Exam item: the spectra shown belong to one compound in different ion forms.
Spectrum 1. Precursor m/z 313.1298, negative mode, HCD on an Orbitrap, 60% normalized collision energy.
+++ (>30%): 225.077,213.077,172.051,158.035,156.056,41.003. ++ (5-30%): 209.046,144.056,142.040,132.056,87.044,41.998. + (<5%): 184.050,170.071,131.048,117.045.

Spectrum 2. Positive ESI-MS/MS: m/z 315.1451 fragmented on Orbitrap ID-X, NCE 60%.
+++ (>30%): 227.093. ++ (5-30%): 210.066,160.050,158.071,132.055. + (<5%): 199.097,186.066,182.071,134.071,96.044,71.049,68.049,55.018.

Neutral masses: 314.1371 from 313.1298 as [M-H]-; 314.1378 from 315.1451 as [M+H]+.
{"formula": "C16H18N4O3", "fragments": "from the [M-H]- precursor, 225.077 C12H9N4O-, 213.077 C11H9N4O-, 209.046 C11H5N4O-, 87.044 C4H7O2-, 41.003 C2HO-", "smiles": "CCOC(=O)CCc1c(C)[nH]n(-c2nc3ccccc3[nH]2)c1=O", "name": "ethyl 3-[1-(1H-benzimidazol-2-yl)-5-hydroxy-3-methyl-1H-pyrazol-4-yl]propanoate"}
